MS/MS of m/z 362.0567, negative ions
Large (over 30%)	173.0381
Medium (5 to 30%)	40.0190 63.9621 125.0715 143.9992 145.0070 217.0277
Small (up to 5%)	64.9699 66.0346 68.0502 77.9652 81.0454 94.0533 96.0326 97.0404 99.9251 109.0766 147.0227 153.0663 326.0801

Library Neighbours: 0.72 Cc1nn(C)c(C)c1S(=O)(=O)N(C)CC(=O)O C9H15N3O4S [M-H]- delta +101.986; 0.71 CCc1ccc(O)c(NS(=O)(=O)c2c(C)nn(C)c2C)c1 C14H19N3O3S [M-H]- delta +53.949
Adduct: [M+Cl]-
Neutral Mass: 327.0889
Formula: C13H17N3O5S
Fragments: 145.0070 C4H5N2O2S-; 125.0715 C6H9N2O-; 63.9621 O2S-
Name: (3,5-DIMETHYL-4-ISOXAZOLYL)METHYL 2-ETHYL-5-METHYL-2H-1,2,6-THIADIAZINE-4-CARBOXYLATE 1,1-DIOXIDE
Smiles: CCN1C=C(C(=O)OCc2c(C)noc2C)C(C)=NS1(=O)=O
Instrument: Orbitrap ID-X, MSn scans merged into one pseudo-MS2
Collision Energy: stepped or merged NCE 15/20/40/60
